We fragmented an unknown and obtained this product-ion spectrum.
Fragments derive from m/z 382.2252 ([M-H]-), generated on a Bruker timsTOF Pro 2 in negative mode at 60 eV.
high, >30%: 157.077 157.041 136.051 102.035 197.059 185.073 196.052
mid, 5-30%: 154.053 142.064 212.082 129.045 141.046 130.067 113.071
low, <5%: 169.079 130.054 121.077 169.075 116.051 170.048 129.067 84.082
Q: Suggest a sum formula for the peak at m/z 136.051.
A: C6H6N3O-
Q: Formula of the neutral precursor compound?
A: C21H29N5O2
Q: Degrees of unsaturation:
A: 10
Q: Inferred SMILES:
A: CCc1c(NC(=O)N2CCN(CC)C3(CCOC3)C2)cnn1-c1ccccc1
